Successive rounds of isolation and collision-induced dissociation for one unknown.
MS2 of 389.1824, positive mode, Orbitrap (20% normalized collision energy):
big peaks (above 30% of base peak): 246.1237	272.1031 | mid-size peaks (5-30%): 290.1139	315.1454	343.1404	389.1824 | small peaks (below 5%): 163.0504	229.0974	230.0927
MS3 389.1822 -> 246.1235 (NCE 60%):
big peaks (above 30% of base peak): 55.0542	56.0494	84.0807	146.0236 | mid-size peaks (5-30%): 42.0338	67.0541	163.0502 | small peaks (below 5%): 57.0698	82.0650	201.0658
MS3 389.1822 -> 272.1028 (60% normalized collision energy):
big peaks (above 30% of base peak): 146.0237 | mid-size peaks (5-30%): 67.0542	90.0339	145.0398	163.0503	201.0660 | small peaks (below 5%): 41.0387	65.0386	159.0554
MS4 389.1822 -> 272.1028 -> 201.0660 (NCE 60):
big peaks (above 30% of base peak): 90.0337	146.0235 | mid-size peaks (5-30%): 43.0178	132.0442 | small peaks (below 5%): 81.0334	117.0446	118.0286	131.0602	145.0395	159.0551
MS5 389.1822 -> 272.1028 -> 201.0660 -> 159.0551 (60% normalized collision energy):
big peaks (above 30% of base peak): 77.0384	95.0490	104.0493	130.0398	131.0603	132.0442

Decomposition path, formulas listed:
C19H25N4O5+ -(C6H9NO3)-> C13H16N3O2+
C19H25N4O5+ -(C5H11NO2)-> C14H14N3O3+ -(C3H5NO)-> C11H9N2O2+ -(C2H2O)-> C9H7N2O+
Question: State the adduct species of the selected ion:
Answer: [M+H]+
Question: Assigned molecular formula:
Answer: C19H24N4O5
Question: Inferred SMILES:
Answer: CCOC(=O)C(C)NC(=O)N1CCC(n2c(=O)[nH]c3ccccc3c2=O)CC1
